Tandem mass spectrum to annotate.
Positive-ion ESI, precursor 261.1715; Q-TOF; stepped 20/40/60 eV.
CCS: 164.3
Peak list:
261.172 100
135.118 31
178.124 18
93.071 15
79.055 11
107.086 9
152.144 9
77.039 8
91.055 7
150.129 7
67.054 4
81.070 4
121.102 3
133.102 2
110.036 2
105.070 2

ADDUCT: [M+H]+
FRAGMENTS: 178.124 C11H16NO+; 135.118 C10H15+; 93.071 C7H9+
FORMULA: C14H20N4O
RDBE: 7
SMILES: O=C(Nc1cn[nH]c1)N1CC2CC3CC(C2)CC1C3
